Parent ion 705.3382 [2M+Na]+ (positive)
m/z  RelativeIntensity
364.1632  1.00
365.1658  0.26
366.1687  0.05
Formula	C19H23N3O3
Fragments	364.1632 C19H23N3NaO3+
Rdbe	10
Instrument	Bruker timsTOF Pro 2
Collision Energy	stepped 20/40/60 eV
Ccs	258.7
